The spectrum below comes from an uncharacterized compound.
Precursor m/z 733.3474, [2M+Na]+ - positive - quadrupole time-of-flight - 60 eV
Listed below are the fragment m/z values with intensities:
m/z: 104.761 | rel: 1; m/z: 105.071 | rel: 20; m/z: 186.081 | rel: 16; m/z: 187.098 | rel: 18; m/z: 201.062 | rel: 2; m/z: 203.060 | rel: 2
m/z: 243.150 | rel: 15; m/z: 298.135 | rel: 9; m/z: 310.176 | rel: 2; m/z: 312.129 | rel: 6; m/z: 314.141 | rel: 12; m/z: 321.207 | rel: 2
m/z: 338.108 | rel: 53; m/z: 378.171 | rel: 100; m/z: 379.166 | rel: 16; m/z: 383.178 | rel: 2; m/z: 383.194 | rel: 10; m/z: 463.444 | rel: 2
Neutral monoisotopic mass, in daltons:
355.1784
Precursor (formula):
C42H50N2NaO8+
Peak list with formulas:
314.141 C18H20NO4+; 105.071 C8H9+
Interpret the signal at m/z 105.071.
C8H9+
Anyone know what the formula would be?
C21H25NO4
Calc. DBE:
10
Annotated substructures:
lactam; alcohol; benzene ring
Output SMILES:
c1ccc(C(C)C)c(OCC(O)COc2ccc3c(c2)NC(=O)CC3)c1
Which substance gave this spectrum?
7-{2-hydroxy-3-[2-(propan-2-yl)phenoxy]propoxy}-1,2,3,4-tetrahydroquinolin-2-one
